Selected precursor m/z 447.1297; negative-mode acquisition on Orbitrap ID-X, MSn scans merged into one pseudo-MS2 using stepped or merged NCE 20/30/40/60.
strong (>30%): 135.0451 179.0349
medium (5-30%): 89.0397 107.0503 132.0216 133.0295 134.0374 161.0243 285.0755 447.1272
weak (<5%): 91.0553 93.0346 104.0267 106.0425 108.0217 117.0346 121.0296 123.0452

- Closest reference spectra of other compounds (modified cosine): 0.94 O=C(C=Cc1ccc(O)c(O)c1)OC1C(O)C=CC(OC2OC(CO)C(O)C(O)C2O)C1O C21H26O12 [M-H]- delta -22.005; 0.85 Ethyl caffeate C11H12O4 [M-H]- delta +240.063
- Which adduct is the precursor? [M-H]-
- Provide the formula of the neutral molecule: C22H24O10
- Best-matching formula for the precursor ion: C22H23O10-
- Which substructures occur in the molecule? ester; phenol; alcohol; glycoside; benzene ring
- Enter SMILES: O=C(C=Cc1ccc(O)c(O)c1)OCc1ccccc1OC1OC(CO)C(O)C(O)C1O
- Chemical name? populoside
- Producing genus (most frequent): Populus
